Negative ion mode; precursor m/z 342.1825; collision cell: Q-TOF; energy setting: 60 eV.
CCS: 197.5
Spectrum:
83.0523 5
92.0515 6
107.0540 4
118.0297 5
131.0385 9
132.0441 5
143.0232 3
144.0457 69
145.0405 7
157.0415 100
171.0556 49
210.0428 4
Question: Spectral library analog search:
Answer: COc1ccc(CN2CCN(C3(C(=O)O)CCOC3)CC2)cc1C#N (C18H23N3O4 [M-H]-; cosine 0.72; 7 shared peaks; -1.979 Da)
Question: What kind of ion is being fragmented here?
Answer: [M-H]-
Question: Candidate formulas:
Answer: C19H25N3O3 (+0.5 ppm), C14H28F3N3OS (-2.2 ppm), C13H26N7O2P (+3.5 ppm), C19H28ClF2N (+5.7 ppm), C14H31FNO5P (-7.6 ppm); 38 CHNOPSFCl formulas within 10 ppm
Question: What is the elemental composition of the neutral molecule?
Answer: C19H25N3O3
Question: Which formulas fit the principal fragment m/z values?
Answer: 171.0556 C10H7N2O-, 157.0415 C9H5N2O-, 144.0457 C9H6NO-
Question: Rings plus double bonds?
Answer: 9
Question: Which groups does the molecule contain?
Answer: amide; alcohol; methoxy; tertiary amine; nitrile; benzene ring; piperidine
Question: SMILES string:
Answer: COc1ccc(CN2CCC(C(O)C(=O)NC3CC3)CC2)cc1C#N
Question: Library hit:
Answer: 2-{1-[(3-cyano-4-methoxyphenyl)methyl]piperidin-4-yl}-N-cyclopropyl-2-hydroxyacetamide
